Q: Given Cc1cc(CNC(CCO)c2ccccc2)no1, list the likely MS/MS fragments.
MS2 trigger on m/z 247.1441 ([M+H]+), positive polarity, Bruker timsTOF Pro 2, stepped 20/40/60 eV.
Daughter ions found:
(77.0392 0.096)
(79.0547 0.072)
(91.0547 1.000)
(96.0448 0.035)
(103.0548 0.085)
(105.0703 0.628)
(113.0715 0.401)
(115.0547 0.036)
(117.0705 0.207)
(135.0809 0.044)
